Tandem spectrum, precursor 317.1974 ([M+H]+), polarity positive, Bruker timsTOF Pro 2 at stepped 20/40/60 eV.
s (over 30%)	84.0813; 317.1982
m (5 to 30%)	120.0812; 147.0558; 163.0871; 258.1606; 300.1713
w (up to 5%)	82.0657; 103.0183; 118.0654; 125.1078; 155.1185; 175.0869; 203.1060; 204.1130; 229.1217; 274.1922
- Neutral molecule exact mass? 316.1899
- What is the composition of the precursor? C17H25N4O2+
- What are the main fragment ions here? 300.1713 C17H22N3O2+, 258.1606 C15H20N3O+, 163.0871 C9H11N2O+, 147.0558 C8H7N2O+, 84.0813 C5H10N+
- Suggest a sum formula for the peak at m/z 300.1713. C17H22N3O2+
- Can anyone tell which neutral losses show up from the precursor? H3N (ammonia) to 300.1713
- Diagnostic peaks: 84.0813 = tetrahydropyridinium (piperidine type)
- Determine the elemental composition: C17H24N4O2
- Rings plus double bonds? 8
- What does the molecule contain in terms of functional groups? amide; lactam; tertiary amine; aniline nitrogen; benzene ring; piperazine
- Give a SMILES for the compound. CN1CCCC(N2CCN(c3ccc(C(N)=O)cc3)CC2)C1=O
